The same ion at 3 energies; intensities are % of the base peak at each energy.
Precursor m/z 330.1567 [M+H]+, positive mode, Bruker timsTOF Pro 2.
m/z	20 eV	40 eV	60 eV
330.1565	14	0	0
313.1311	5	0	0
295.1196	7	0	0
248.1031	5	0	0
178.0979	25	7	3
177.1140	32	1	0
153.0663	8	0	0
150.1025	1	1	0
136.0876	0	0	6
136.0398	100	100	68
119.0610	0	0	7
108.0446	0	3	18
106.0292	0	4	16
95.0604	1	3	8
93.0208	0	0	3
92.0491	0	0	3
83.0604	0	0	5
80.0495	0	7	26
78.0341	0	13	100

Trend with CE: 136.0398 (C7H6NO2+) dominant early, 78.0341 (C5H4N+) dominant late.
FRAGMENTS: 178.0979 C9H12N3O+; 177.1140 C9H13N4+; 136.0398 C7H6NO2+; 108.0446 C6H6NO+; 106.0292 C6H4NO+; 80.0495 C5H6N+; 78.0341 C5H4N+
FORMULA: C16H19N5O3
SMILES: c1cc(C2NC(=O)CCC2NC(=O)c2cccnc2OC)n(C)n1
